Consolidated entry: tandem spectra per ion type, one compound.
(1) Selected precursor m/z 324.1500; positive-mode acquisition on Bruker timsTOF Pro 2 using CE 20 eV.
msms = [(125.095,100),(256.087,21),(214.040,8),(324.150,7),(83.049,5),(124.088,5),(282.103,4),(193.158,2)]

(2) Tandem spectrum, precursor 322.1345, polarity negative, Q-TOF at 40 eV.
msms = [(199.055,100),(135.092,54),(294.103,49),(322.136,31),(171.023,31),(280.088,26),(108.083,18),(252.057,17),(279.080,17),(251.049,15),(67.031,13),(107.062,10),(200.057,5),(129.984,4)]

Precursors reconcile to 323.1427 from 324.1500 as [M+H]+, 323.1418 from 322.1345 as [M-H]-.
Neutral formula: C14H21N5O2S
Annotate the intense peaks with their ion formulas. from the [M+H]+ precursor, 282.103 C11H16N5O2S+, 256.087 C9H14N5O2S+, 124.088 C6H10N3+
Top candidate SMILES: CC(C)n1cc(NS(=O)(=O)c2ccnn2CC2CCC2)cn1
Proper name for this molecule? 1-(cyclobutylmethyl)-N-[1-(propan-2-yl)-1H-pyrazol-4-yl]-1H-pyrazole-5-sulfonamide
